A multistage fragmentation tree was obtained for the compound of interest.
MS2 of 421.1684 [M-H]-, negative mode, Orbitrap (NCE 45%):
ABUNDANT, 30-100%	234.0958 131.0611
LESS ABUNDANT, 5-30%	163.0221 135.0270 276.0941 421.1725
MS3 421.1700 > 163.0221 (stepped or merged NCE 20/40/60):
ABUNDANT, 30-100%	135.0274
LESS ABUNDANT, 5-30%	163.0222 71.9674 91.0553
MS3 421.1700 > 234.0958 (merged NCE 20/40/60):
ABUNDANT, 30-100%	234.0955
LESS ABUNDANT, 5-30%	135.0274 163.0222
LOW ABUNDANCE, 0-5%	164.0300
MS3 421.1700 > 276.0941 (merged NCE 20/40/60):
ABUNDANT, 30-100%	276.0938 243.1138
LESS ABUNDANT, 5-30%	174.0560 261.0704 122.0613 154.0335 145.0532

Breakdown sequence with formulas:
C23H25N4O2S- -(C14H18N4O)-> C9H7OS-
C23H25N4O2S- -(C10H9N3O)-> C13H16NOS-
C23H25N4O2S- -(C9H9N2)-> C14H16N2O2S-
{"formula": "C23H26N4O2S", "smiles": "Cn1c(CNC(=O)C2CCc3sc(C(=O)N4CCCC4)cc3C2)nc2ccccc21"}
